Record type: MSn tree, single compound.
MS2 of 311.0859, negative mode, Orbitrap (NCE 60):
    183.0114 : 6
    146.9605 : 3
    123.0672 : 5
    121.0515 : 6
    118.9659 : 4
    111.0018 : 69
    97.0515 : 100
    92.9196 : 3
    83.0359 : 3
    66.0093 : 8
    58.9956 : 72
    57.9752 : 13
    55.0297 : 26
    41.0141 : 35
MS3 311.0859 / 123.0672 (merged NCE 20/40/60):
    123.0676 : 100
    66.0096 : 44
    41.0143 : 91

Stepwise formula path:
C10H15N8S2-, minus C5H8N4S2 gives C5H7N4-
Q: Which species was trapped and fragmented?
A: [M-H]-
Q: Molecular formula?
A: C10H16N8S2
Q: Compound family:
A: Organoheterocyclic compounds > Azoles > Thiazoles
Q: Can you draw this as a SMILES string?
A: CN=C(NC#N)NCCSCc1csc(N=C(N)N)n1
Q: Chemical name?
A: Tiotidine
